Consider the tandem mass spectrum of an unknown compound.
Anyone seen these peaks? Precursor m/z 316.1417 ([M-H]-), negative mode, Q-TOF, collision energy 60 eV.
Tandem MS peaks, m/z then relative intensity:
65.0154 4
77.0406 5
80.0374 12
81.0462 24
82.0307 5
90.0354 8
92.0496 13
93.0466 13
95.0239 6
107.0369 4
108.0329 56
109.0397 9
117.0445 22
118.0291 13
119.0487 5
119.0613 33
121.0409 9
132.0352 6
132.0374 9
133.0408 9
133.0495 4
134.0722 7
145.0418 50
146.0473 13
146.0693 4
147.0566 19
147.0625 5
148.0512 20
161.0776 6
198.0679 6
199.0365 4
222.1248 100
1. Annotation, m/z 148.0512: C7H6N3O-
2. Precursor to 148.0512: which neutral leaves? C8H12N2O2
3. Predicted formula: C15H19N5O3
4. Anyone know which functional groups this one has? amide; morpholine; pyrazole
5. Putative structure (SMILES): CCC1CN(C(=O)c2cnn(-c3ccc(=O)[nH]n3)c2C)CCO1
